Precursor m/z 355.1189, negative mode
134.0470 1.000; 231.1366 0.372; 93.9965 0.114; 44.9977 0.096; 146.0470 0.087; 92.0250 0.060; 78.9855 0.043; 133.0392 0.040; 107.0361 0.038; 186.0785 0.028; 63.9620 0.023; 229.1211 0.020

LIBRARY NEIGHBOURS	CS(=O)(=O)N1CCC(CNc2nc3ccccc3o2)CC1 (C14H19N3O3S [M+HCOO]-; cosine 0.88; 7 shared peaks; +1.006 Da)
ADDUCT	[M+HCOO]-
NEUTRAL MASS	310.1212
CANDIDATE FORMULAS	C12H18N6O2S (-1.6 ppm), C7H18F4N6OS (+2.6 ppm), C16H19FO5 (-3.1 ppm), C14H27ClOS2 (+4.9 ppm); 21 CHNOPSFCl formulas within 5 ppm
FORMULA	C12H18N6O2S
GROUPS	sulfonamide; piperidine; pyrazole; pyrimidine
SMILES	CS(=O)(=O)N1CCC(CNc2ncnc3[nH]ncc23)CC1
INSTRUMENT	Orbitrap ID-X
COLLISION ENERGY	60% (normalized)
